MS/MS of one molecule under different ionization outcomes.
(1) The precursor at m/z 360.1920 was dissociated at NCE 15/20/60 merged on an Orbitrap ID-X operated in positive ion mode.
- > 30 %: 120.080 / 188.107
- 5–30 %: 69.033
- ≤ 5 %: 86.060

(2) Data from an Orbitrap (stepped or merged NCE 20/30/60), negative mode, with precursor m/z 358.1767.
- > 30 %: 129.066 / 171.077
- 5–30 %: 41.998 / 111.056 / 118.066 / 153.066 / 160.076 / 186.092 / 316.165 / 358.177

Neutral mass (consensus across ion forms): 359.1847 from 360.1920 as [M+H]+; 359.1840 from 358.1767 as [M-H]-
Deduce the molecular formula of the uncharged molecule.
C19H25N3O4
Identify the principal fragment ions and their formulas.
from the [M-H]- precursor, 186.092 C12H12NO-, 171.077 C7H11N2O3-, 160.076 C10H10NO-, 129.066 C5H9N2O2-, 41.998 CNO-
Candidate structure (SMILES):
CC(=O)N1CC(O)CC1C(=O)NC(C)c1ccc(NC(=O)C2CC2)cc1
